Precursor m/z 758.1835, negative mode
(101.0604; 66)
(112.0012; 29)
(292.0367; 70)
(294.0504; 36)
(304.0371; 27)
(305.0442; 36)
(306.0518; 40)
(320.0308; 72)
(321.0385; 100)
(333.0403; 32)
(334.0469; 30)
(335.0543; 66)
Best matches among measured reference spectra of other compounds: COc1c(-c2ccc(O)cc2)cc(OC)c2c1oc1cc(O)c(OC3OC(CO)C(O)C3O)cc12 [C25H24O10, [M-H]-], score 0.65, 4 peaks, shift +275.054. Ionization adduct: [M+Cl]-. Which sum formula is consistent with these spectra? C34H36F3NO13. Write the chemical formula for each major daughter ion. 333.0403 C19H9O6-, 112.0012 C2HF3NO-, 101.0604 C5H9O2-. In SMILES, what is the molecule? CCCCC(=O)OCC(=O)C1(O)Cc2c(O)c3c(c(O)c2C(OC2CC(NC(=O)C(F)(F)F)C(O)C(C)O2)C1)C(=O)c1c(OC)cccc1C3=O. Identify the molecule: Valrubicin. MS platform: Orbitrap ID-X. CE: NCE 60%.
